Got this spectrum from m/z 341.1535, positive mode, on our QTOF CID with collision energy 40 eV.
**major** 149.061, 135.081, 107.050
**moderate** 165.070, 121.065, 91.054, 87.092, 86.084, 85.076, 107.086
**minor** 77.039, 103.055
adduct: [M+H]+
formula: C16H24N2O4S
name: 3-(2-ethoxyphenyl)-1-(4-methanesulfonylpiperazin-1-yl)propan-1-one
smiles: CCOc1ccccc1CCC(=O)N1CCN(S(C)(=O)=O)CC1
